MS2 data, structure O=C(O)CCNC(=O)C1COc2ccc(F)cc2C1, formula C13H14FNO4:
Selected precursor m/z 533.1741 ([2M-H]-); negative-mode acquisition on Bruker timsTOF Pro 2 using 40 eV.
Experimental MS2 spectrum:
Peak m/z	Intensity [%]	annotation
88.0400	19	C3H6NO2-
151.0569	5	C9H8FO-
194.0623	66	C10H9FNO2-
266.0834	100	C13H13FNO4-
CCS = 219.1
